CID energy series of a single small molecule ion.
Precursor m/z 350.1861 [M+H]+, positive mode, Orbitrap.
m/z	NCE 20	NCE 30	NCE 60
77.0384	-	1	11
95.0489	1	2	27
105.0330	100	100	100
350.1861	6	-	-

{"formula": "C21H23N3O2", "class": "Indoles and derivatives / N-alkylindoles", "smiles": "CCCCCCn1c(O)c(N=NC(=O)c2ccccc2)c2ccccc21"}
